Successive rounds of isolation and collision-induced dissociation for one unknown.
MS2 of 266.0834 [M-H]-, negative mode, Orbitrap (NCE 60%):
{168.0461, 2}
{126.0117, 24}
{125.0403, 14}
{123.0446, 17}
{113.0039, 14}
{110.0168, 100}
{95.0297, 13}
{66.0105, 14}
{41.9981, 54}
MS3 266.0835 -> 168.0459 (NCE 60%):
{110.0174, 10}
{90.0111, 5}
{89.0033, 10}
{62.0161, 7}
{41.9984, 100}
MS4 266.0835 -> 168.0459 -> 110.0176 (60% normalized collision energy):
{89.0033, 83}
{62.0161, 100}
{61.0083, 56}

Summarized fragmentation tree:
C13H13FNO4- -(C2H7FO3)-> C11H6NO-
- Proposed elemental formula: C13H14FNO4
- Any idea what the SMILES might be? COc1cc(C(=O)N2CCC(C(=O)O)C2)ccc1F
